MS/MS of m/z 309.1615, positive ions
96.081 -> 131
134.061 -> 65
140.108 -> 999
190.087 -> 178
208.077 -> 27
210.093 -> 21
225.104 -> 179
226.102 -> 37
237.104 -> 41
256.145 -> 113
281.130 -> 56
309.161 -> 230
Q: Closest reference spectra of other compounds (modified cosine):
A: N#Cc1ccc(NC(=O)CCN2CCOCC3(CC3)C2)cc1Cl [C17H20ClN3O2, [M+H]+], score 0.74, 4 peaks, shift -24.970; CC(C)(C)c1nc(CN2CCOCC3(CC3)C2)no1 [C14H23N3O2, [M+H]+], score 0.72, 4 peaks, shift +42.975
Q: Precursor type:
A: [M+H]+
Q: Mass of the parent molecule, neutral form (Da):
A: 308.1536
Q: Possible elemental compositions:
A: C18H25ClO2 (-0.3 ppm), C16H21FN2O3 (+2.0 ppm), C15H26ClFO3 (-4.0 ppm), C16H24ClF3 (+7.7 ppm); 27 CHNOPSFCl formulas within 10 ppm
Q: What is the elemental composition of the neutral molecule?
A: C16H21FN2O3
Q: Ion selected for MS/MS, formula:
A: C16H22FN2O3+
Q: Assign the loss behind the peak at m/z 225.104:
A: C5H8O
Q: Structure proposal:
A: O=C(COc1ccccc1F)N1CC(NC2CCOCC2)C1
Q: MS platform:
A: Bruker timsTOF Pro 2
Q: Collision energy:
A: 20 eV
Q: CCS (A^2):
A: 171.1
